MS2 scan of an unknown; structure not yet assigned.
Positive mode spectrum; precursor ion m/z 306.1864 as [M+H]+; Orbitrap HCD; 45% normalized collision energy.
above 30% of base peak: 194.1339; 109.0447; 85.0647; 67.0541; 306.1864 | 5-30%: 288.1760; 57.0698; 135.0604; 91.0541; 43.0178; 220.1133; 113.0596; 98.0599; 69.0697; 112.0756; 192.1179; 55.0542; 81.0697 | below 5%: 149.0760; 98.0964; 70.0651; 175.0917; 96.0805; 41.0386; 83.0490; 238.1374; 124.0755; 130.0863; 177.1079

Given [M+H]+, one obtains M = 306.1864 - 1.0073 = 305.1791 Da.
5 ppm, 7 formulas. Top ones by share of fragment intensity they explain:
C18H24FNO2 +0.1 ppm, 99%
C11H24FN7S -2.2 ppm, 42%
C15H25F2NO3 -3.7 ppm, 45%
C21H23NO +3.8 ppm, 45%
Checked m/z 194.1339 again - fits C12H17FN+ under C18H24FNO2, nothing fits under C21H23NO.
Given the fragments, C18H24FNO2 is the most plausible formula (+0.1 ppm; RDBE 7).
Fragment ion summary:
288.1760 C18H23FNO+, loss of water (H2O)
194.1339 C12H17FN+, loss of C6H8O2
109.0447 C7H6F+, loss of C11H19NO2; fluorobenzyl
85.0647 C5H9O+, loss of C13H16FNO
67.0541 C5H7+, loss of C13H18FNO2
Which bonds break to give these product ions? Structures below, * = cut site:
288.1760 *CCC(CC*)C(=O)N1CCCCC(c2ccc(F)cc2)C1
194.1339 *N1CCCCC(c2ccc(F)cc2)C1
109.0447 *C(*)c1ccc(F)cc1
85.0647 *C1CCOCC1
ID: O=C(C1CCOCC1)N1CCCCC(c2ccc(F)cc2)C1  FORMULA: C18H24FNO2
